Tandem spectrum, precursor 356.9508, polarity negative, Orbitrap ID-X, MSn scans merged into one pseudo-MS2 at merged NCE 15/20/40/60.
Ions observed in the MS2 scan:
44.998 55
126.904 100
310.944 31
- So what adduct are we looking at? [M+HCOO]-
- Give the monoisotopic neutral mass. 311.9526
- Neutral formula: C8H10ClIN2O
- Elemental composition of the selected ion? C9H11ClIN2O3-
- Determine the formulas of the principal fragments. 310.944 C8H9ClIN2O-; 126.904 I-
- Key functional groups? alcohol, pyridine, aryl chloride
- Enter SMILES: C(C)(CO)Nc1cc(I)c(Cl)cn1
